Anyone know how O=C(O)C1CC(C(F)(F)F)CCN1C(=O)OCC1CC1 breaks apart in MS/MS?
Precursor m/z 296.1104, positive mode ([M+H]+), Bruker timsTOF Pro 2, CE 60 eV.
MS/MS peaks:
> 77.021; 26 [C3H3F2+]
> 81.058; 56 [C5H7N+]
> 82.066; 62 [C5H8N+]
> 92.052; 47
> 104.032; 30 [C4H4F2N+]
> 110.043; 32
> 112.056; 126
> 132.063; 37 [C6H8F2N+]
> 133.066; 43
> 152.070; 999 [C8H10NO2+]
Collision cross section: 158.4
